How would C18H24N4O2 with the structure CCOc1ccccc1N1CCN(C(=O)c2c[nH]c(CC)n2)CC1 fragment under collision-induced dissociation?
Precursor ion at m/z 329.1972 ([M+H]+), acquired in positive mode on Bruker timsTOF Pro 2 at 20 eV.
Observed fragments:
'329.198','100' [C18H25N4O2+] '311.187','2' [C18H23N4O+] '286.156','21' [C16H20N3O2+] '207.150','23' [C12H19N2O+] '192.114','19' [C10H14N3O+] '166.098','89' [C8H12N3O+] '164.108','4' [C10H14NO+] '123.056','9' [C6H7N2O+]
Collision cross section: 183.9
